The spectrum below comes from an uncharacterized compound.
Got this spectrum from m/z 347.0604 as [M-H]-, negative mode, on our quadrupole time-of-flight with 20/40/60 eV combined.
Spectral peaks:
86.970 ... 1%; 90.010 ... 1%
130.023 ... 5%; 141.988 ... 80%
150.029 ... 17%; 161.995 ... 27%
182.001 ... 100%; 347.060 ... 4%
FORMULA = C13H12F4N4OS
SMILES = FC(F)(F)Cn1cnnc1SCCC(=O)Nc1cccc(F)c1
